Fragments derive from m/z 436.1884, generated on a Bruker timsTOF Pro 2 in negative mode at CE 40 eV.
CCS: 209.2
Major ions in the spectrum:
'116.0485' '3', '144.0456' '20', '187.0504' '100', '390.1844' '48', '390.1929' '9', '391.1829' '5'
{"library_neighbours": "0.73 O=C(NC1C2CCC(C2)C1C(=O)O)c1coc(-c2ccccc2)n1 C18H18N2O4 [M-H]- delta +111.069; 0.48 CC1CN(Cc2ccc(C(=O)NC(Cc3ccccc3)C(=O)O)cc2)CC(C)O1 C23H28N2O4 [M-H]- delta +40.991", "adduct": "[M+HCOO]-", "neutral_mass": "391.1896", "formula": "C23H25N3O3", "fragments": "390.1844 C23H24N3O3-; 187.0504 C10H7N2O2-; 144.0456 C9H6NO-", "smiles": "O=C(NCc1ccccc1CN1CCC(O)CC1)c1ccc(-c2cnco2)cc1"}
